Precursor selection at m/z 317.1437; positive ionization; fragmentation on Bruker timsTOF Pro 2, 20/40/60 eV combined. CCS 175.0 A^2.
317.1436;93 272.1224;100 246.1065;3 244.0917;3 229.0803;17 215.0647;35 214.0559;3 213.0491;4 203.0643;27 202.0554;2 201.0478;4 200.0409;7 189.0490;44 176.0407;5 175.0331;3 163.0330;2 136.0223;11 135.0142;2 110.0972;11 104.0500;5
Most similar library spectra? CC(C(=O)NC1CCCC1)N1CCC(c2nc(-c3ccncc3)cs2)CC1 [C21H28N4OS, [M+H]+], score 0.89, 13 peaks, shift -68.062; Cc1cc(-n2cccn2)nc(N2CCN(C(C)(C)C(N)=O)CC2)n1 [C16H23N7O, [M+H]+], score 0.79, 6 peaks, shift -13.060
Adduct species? [M+H]+
Neutral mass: 316.1358
State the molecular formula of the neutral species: C16H20N4OS
Assign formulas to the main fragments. 272.1224 C15H18N3S+, 215.0647 C12H11N2S+, 189.0490 C10H9N2S+
What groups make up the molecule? amide; tertiary amine; pyridine; piperidine; thiazole
Candidate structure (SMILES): CC(C(N)=O)N1CCC(c2nc(-c3ccncc3)cs2)CC1
